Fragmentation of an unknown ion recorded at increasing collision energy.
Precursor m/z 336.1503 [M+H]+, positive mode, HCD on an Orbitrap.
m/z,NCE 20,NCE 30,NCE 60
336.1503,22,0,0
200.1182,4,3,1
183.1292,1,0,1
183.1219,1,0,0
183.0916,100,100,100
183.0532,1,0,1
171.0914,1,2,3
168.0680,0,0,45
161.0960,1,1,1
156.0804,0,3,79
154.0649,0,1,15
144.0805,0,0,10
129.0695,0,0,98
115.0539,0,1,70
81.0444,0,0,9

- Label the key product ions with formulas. 183.0916 C12H11N2+, 168.0680 C11H8N2+, 156.0804 C11H10N+, 154.0649 C11H8N+, 115.0539 C9H7+
- Which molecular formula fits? C20H18FN3O
- What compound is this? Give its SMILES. O=C(Cc1ccccc1F)N1CCc2[nH]cnc2C1c1ccccc1
- Compound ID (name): 2-(2-FLUOROPHENYL)-1-{4-PHENYL-1H,4H,5H,6H,7H-IMIDAZO[4,5-C]PYRIDIN-5-YL}ETHAN-1-ONE
